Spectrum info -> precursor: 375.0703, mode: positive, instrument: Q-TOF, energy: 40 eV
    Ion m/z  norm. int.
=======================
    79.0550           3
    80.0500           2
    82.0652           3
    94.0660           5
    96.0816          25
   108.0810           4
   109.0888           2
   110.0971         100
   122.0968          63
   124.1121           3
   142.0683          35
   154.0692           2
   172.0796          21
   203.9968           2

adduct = [M+H]+
precursor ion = C16H21Cl2N2O2S+
fragments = 142.0683 C7H12NS+, 122.0968 C8H12N+, 110.0971 C7H12N+
formula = C16H20Cl2N2O2S
groups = secondary amine; benzene ring; pyrrolidine; aryl chloride
smiles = c1ccc(Cl)c(CC(=O)N=S2(=O)CCCC3(CCCN3)C2)c1Cl
